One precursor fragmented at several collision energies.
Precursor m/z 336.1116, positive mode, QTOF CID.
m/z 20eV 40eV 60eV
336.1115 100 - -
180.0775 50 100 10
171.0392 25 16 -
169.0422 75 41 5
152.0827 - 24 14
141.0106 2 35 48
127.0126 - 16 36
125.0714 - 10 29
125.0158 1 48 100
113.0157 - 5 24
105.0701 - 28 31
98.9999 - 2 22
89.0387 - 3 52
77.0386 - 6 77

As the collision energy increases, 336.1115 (C16H19ClN3O3+) gives way to 125.0158 (C7H6Cl+) as the dominant ion.
ADDUCT: [M+H]+
FRAGMENTS: 180.0775 C8H10N3O2+; 169.0422 C9H10ClO+; 152.0827 C7H10N3O+; 141.0106 C7H6ClO+; 125.0714 C6H9N2O+; 125.0158 C7H6Cl+; 113.0157 C6H6Cl+; 105.0701 C8H9+
FORMULA: C16H18ClN3O3
SMILES: CCOc1ccc(Cl)cc1CNc1cnc(OC)c(C(N)=O)c1
